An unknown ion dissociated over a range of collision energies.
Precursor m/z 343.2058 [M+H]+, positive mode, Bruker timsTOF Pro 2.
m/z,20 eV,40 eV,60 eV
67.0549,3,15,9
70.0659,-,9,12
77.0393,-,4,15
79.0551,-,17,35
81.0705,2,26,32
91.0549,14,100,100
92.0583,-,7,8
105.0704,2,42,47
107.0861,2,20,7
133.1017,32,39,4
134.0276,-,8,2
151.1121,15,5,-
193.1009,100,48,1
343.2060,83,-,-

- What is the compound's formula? C17H30N2O3S
- 2D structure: CC(C)NS(=O)(=O)C1CCN(C(=O)C2CC2C2CCCCC2)C1
